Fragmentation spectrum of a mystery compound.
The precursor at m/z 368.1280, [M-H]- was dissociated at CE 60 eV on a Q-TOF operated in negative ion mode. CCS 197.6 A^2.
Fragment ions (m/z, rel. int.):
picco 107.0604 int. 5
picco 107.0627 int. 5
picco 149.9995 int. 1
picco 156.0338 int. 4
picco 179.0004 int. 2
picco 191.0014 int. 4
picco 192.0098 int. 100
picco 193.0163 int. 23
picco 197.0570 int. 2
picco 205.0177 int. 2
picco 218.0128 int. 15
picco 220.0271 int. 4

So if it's [M-H]-, the molecule itself is 368.1280 + 1.0073 = 369.1353 Da.
Mass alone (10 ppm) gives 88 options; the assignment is C19H20ClN5O, error -1.0 ppm, RDBE 12.
Proposed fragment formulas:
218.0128 C10H5ClN3O-, loss of C9H14N2
191.0014 C9H4ClN2O-, loss of C10H15N3
107.0604 C6H7N2-, loss of C13H12ClN3O
The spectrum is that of 6-chloro-2-{[4-(4-methylpyridin-2-yl)piperazin-1-yl]methyl}-3,4-dihydroquinazolin-4-one, C19H20ClN5O, SMILES Cc1ccnc(N2CCN(Cc3nc4ccc(Cl)cc4c(=O)[nH]3)CC2)c1.
